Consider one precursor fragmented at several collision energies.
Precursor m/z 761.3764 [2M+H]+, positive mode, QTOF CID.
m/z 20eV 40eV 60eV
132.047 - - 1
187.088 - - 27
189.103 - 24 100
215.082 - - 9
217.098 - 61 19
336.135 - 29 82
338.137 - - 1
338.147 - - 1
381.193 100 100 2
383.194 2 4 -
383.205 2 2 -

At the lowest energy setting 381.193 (C21H25N4O3+) is the base peak; at the highest, 189.103 (C11H13N2O+) is.
1. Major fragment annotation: 381.193 C21H25N4O3+; 336.135 C19H18N3O3+; 217.098 C12H13N2O2+; 189.103 C11H13N2O+; 187.088 C11H11N2O+
2. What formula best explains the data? C21H24N4O3
3. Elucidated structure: C(C(=O)Nc1cccc(C(=O)N(C)C)c1)n1c(=O)n(CCC)c2ccccc21
